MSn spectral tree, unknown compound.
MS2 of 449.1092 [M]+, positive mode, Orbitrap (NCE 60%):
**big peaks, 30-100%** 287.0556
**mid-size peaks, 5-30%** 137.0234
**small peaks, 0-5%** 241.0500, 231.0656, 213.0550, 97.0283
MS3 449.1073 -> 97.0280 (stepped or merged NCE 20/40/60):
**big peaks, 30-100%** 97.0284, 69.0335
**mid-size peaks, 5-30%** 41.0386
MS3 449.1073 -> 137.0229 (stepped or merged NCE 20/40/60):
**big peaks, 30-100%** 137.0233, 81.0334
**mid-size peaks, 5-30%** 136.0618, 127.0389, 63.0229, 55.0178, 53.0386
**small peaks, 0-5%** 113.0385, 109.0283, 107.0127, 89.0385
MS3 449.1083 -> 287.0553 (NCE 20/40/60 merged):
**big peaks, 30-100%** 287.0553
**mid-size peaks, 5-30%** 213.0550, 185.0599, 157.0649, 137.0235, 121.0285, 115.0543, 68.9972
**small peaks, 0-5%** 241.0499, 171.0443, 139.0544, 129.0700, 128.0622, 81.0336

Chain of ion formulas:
C21H21O11+ -(C16H16O9)-> C5H5O2+
C21H21O11+ -(C6H10O5)-> C15H11O6+
Best-fit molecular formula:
C21H21O11+
Which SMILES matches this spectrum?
OCC1OC(Oc2cc3c(O)cc(O)cc3[o+]c2-c2ccc(O)c(O)c2)C(O)C(O)C1O
Biological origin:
Vitis vinifera, Vaccinium myrtillus, Allium cepa, Punica granatum and 182 more
